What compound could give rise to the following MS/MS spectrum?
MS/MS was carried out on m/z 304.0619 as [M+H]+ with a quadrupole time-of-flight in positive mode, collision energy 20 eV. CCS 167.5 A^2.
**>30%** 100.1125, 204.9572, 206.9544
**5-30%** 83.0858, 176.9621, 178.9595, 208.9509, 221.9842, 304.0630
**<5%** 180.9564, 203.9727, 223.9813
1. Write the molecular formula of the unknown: C12H15Cl2N3O2
2. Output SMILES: O=C(Cn1ncc(Cl)c(Cl)c1=O)NC1CCCCC1
3. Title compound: N-cyclohexyl-2-(4,5-dichloro-6-oxo-1,6-dihydropyridazin-1-yl)acetamide
